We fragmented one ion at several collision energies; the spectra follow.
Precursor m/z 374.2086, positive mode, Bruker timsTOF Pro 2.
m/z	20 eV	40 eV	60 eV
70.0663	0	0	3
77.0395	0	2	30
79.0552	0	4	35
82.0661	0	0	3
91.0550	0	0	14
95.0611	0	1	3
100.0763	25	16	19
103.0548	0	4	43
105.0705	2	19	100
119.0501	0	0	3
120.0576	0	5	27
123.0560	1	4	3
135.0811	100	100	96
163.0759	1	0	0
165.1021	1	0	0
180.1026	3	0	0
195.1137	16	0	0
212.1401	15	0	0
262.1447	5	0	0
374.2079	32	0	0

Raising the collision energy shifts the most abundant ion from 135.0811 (C9H11O+) to 105.0705 (C8H9+).
Give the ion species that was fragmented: [M+H]+. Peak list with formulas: 212.1401 C10H18N3O2+, 195.1137 C10H15N2O2+, 135.0811 C9H11O+, 120.0576 C6H6N3+, 105.0705 C8H9+, 103.0548 C8H7+, 100.0763 C5H10NO+, 91.0550 C7H7+. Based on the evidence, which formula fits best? C20H27N3O4. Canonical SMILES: COc1cccc(C(C)C(=O)NC2(c3nc(C(C)C)no3)CCOCC2)c1. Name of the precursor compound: 2-(3-methoxyphenyl)-N-{4-[3-(propan-2-yl)-1,2,4-oxadiazol-5-yl]oxan-4-yl}propanamide.
